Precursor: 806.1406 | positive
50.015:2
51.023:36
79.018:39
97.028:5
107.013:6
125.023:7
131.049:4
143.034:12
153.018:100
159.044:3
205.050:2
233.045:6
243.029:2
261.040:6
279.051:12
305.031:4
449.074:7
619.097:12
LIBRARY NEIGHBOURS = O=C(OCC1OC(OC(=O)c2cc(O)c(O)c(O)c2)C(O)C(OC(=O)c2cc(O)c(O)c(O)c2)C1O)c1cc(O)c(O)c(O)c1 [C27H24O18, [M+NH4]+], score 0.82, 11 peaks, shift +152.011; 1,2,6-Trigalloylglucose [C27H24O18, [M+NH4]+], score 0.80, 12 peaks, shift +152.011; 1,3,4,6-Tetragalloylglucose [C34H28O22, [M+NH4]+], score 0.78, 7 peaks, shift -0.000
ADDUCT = [M+NH4]+
FORMULA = C34H28O22
FRAGMENTS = 153.018 C7H5O4+, 143.034 C6H7O4+, 79.018 C5H3O+
NP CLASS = Shikimates and Phenylpropanoids; Phenolic acids (C6-C1); Gallotannins
NAME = 1,2,4,6-tetragalloylglucose
SMILES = O=C(OCC1OC(OC(=O)c2cc(O)c(O)c(O)c2)C(OC(=O)c2cc(O)c(O)c(O)c2)C(O)C1OC(=O)c1cc(O)c(O)c(O)c1)c1cc(O)c(O)c(O)c1
INSTRUMENT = Orbitrap ID-X, MSn scans merged into one pseudo-MS2
COLLISION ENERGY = merged NCE 15/20/40/60
